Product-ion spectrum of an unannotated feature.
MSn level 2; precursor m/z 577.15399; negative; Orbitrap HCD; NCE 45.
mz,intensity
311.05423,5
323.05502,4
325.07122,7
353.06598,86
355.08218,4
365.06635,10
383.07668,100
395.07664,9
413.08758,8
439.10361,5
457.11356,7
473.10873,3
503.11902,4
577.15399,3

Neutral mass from [M-H]-: 577.15399 + 1.0073 = 578.1613 Da.
Formula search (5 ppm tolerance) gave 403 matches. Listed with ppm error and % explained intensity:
C29H24F2N4O7 -0.1 ppm, 100%
C26H27N8O4PS -0.2 ppm, 100%
C27H30O14 -4.0 ppm, 98%
Candidate C27H30O14 preferred (-4.0 ppm, RDBE 13); candidates such as C29H24F2N4O7 achieve the same coverage only with more heteroatom kinds.
Key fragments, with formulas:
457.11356 C23H21O10-, loss of C4H8O4
413.08758 C21H17O9-, loss of C6H12O5
395.07664 C21H15O8-, loss of C6H14O6
383.07668 C20H15O8-, loss of C7H14O6
365.06635 C20H13O7-, loss of C7H16O7
353.06598 C19H13O7-, loss of C8H16O7
325.07122 C18H13O6-, loss of C9H16O8
Q: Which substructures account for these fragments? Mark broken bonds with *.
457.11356 *C(O)C(*)c1c(O)c(C2OC(C)C(O)C(O)C2O)c(O)c2c(=O)cc(-c3ccc(O)cc3)oc12
413.08758 *c1c(O)c(C2OC(C)C(O)C(O)C2O)c(O)c2c(=O)cc(-c3ccc(O)cc3)oc12
Conclusion: Isoviolanthin, C27H30O14, CC1OC(c2c(O)c(C3OC(CO)C(O)C(O)C3O)c3oc(-c4ccc(O)cc4)cc(=O)c3c2O)C(O)C(O)C1O.
Classification: Phenylpropanoids and polyketides > Flavonoids
